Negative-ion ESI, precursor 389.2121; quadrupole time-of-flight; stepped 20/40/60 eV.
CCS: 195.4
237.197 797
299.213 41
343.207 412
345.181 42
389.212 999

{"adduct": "[M+HCOO]-", "neutral_mass": "344.2134", "formula": "C17H32N2O3S", "precursor_ion": "C18H33N2O5S-", "neutral_losses": "CH2O2 (formic acid from the adduct) to 343.207", "rdbe": "3", "smiles": "CC1CCC(CC(=O)NC2CCN(CCS(C)(=O)=O)CC2)CC1"}
